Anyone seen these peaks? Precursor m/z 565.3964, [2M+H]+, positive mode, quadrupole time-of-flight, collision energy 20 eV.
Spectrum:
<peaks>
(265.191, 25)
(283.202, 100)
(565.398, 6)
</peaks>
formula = C15H26N2O3
smiles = CC1(C)CCCC1(O)CNC(=O)CC1CCCC(=O)N1
